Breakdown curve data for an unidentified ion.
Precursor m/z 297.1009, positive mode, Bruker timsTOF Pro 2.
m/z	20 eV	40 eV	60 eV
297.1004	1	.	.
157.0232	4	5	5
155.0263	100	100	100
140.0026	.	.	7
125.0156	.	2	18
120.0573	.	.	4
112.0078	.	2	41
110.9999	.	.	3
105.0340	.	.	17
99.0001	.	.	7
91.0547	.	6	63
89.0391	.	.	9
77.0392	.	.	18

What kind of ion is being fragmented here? [M+H]+. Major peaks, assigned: 155.0263 C8H8ClO+; 125.0156 C7H6Cl+; 112.0078 C6H5Cl+; 105.0340 C7H5O+; 91.0547 C7H7+; 77.0392 C6H5+. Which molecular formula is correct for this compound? C14H17ClN2O3. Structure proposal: COc1ccc(CN2CC3(C2)CN(C)C(=O)O3)c(Cl)c1.
